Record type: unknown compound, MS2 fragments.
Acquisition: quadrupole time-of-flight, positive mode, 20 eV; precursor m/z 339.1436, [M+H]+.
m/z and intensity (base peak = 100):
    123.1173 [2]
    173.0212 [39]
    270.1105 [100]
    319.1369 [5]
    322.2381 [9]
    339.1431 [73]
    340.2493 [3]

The [M+H]+ assignment implies a neutral mass of 339.1436 - 1.0073 = 338.1363 Da.
Tolerance 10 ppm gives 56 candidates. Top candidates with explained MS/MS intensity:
C11H15FN10O2 -0.1 ppm, 92%
C13H18F4N4O2 -0.8 ppm, 92%
C16H17F3N4O +2.6 ppm, 92%
C16H20F2N4S -4.0 ppm, 92%
C19H16F2N4 +6.0 ppm, 92%
The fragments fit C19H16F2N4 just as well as C16H17F3N4O, but the true formula is C16H17F3N4O (+2.6 ppm, RDBE 9).
What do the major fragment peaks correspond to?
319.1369 C16H17F2N4O+, loss of hydrogen fluoride (FH)
270.1105 C14H15F3NO+, loss of C2H3N3
173.0212 C8H4F3O+, loss of C8H14N4
Fragment-to-structure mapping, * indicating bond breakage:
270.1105 *CC1CCN(C(=O)c2ccc(C(F)F)c(F)c2)CC1
173.0212 *C(=O)c1ccc(C(F)F)c(F)c1
The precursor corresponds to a C16H17F3N4O species with structure O=C(c1ccc(C(F)F)c(F)c1)N1CCC(Cn2cncn2)CC1.
